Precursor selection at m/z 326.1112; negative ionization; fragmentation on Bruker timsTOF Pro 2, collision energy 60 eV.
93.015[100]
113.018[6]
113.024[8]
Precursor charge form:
[M-H]-
MONOISOTOPIC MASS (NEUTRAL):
327.1183
Formula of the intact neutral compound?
C18H15F2N3O
Product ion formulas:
93.015 C6H2F-
Putative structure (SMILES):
C(CNC(=O)c1cccc(F)c1F)c1cnn(-c2ccccc2)c1
